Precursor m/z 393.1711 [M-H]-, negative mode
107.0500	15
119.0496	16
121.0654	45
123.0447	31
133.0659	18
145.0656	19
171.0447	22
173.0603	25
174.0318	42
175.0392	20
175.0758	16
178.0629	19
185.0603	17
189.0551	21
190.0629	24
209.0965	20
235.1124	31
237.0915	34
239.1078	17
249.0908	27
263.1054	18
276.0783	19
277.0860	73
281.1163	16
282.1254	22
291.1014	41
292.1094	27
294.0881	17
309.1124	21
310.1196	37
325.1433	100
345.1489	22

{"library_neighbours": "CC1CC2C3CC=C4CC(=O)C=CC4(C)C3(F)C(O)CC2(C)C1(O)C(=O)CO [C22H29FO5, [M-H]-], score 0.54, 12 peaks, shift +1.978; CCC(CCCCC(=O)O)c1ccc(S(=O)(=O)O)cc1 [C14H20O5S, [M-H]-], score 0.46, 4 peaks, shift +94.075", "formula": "C21H27FO6", "fragments": "345.1489 C20H22FO4-, 325.1433 C20H21O4-, 310.1196 C19H18O4-, 292.1094 C19H16O3-, 190.0629 C11H10O3-, 173.0603 C11H9O2-, 123.0447 C7H7O2-, 121.0654 C8H9O-", "rdbe": "8", "class": "Hydroxysteroids", "name": "triamcinolone", "smiles": "CC12C=CC(=O)C=C1CCC1C3CC(O)C(O)(C(=O)CO)C3(C)CC(O)C12F", "instrument": "Orbitrap ID-X", "collision_energy": "NCE 60%"}
